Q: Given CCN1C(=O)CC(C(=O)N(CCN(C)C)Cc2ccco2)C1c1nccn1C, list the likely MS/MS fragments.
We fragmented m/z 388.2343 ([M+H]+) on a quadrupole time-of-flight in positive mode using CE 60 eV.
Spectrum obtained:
72.0817|21
81.0342|999
82.0662|45
83.0611|54
95.0606|20
109.0403|21
110.0608|44
119.0609|26
121.0767|35
123.0562|39
138.0559|103
138.1031|43
149.0715|23
192.1135|32
CCS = 188.3
